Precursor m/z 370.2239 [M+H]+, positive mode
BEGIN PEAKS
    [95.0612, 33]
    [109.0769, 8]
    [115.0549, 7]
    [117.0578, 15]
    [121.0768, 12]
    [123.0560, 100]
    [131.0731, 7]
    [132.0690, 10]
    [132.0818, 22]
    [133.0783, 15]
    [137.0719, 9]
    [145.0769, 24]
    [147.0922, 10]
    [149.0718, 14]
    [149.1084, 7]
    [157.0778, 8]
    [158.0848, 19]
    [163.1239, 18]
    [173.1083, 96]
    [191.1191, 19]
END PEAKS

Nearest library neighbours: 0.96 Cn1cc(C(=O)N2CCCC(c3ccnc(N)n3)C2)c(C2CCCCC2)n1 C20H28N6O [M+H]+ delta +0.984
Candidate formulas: C20H27N5O2 (+0.4 ppm), C19H31NO6 (+4.0 ppm), C15H25F2N9 (-9.4 ppm); 32 CHNOPSFCl formulas within 10 ppm
Write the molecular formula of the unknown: C20H27N5O2
For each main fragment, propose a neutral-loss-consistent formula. 173.1083 C11H13N2+, 123.0560 C6H7N2O+, 95.0612 C5H7N2+
Neutral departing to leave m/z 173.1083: C9H15N3O2
Moieties: amide; pyridine; morpholine; pyrazole
Annotation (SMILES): Cn1cc(C(=O)Nc2ccc(N3CCOCC3)cn2)c(C2CCCCC2)n1
Can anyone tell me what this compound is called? 3-cyclohexyl-1-methyl-N-[5-(morpholin-4-yl)pyridin-2-yl]-1H-pyrazole-4-carboxamide
Instrument: Bruker timsTOF Pro 2
CE: 60 eV
CCS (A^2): 199.2
